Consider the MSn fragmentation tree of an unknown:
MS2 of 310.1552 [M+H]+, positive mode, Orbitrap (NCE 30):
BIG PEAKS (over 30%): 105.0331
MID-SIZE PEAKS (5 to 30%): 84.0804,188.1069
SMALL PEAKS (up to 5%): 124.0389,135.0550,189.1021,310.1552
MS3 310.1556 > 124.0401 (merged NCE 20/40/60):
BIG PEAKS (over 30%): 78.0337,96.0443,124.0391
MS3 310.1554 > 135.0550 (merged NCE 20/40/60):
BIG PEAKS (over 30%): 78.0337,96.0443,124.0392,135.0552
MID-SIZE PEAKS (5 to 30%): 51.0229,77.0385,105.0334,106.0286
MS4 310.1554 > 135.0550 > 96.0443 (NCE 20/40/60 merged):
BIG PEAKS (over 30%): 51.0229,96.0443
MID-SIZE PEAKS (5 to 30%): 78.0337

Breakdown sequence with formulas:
C18H20N3O2+ -(C11H13NO)-> C7H7N2O+ -(C2HN)-> C5H6NO+
formula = C18H19N3O2
smiles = O=C(NC1CCCN(C(=O)c2ccccc2)C1)c1ccccn1
